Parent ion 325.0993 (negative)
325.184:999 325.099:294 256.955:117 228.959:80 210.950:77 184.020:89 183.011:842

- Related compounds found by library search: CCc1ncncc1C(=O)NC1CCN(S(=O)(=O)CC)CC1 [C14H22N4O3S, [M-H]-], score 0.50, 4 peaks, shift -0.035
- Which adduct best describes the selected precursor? [M+Cl]-
- Monoisotopic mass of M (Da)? 290.1300
- Formula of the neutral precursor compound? C12H22N2O4S
- Resolved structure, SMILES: COC1(CNC(=O)N2CCS(=O)(=O)CC2C)CCC1
- Instrument: Orbitrap ID-X
- Collision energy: stepped or merged NCE 15/20/60
